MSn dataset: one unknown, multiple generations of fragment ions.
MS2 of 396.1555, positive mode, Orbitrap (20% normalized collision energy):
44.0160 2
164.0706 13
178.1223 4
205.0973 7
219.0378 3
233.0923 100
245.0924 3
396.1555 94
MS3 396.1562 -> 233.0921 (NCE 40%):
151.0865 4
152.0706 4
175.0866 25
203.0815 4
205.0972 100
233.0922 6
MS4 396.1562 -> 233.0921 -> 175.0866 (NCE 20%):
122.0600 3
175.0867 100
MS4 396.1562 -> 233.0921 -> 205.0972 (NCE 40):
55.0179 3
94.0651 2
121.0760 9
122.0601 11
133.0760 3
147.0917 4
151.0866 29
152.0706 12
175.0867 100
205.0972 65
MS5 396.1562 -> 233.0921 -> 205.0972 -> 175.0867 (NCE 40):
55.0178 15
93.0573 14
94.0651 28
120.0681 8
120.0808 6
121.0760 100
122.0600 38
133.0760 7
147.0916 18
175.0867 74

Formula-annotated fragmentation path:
C21H22N3O5+ -(C9H9NO2)-> C12H13N2O3+ -(C2H2O2)-> C10H11N2O+
C21H22N3O5+ -(C9H9NO2)-> C12H13N2O3+ -(CO)-> C11H13N2O2+ -(CH2O)-> C10H11N2O+
ADDUCT: [M+H]+
FORMULA: C21H21N3O5
SMILES: O=C(Nc1cnc2c(c1)COCC2)C1CC(=O)N(c2ccc3c(c2)OCCO3)C1
